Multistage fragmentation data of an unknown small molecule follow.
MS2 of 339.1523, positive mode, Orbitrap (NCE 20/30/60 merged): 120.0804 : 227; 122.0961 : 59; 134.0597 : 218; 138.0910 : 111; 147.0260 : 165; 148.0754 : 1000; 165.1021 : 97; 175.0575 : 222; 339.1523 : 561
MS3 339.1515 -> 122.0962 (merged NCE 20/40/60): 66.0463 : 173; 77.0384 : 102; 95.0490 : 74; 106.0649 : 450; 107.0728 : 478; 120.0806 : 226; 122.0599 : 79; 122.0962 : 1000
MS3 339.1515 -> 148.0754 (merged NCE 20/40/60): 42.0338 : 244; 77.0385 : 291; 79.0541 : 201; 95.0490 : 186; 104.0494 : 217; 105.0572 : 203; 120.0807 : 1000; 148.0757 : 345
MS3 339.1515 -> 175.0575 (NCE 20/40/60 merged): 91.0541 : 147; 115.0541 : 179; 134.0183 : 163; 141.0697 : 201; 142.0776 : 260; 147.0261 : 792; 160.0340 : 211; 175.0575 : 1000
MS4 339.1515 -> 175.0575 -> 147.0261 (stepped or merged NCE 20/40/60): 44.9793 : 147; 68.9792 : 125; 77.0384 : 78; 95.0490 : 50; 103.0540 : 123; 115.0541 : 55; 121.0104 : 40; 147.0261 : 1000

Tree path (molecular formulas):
C20H23N2OS+ -(C12H11NOS)-> C8H12N+
C20H23N2OS+ -(C11H13NS)-> C9H10NO+
C20H23N2OS+ -(C9H12N2O)-> C11H11S+ -(C2H4)-> C9H7S+
Question: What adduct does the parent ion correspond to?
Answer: [M+H]+
Question: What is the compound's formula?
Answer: C20H22N2OS
Question: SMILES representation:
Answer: CC(Cc1csc2ccccc12)NC(=O)c1cccc(N(C)C)c1
